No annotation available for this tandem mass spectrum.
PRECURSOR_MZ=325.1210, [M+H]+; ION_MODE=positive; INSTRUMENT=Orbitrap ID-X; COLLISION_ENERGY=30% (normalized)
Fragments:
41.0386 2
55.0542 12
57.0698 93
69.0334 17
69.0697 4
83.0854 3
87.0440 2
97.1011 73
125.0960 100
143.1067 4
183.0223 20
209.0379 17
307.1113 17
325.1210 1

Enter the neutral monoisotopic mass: 324.1144
Any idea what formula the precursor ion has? C15H21N2O4S+
Assign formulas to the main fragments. 183.0223 C7H7N2O2S+; 125.0960 C8H13O+; 97.1011 C7H13+; 69.0334 C4H5O+; 57.0698 C4H9+
Any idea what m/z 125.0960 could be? C8H13O+
What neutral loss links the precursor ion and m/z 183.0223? C8H14O2
Which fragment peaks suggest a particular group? 57.0698 = butyl cation
Formula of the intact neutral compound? C15H20N2O4S
Unsaturation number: 7
Functional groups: carboxylic acid; nitrile; sulfonamide; benzene ring
Structure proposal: CC(C)(C)CC(CC(=O)O)NS(=O)(=O)c1ccccc1C#N
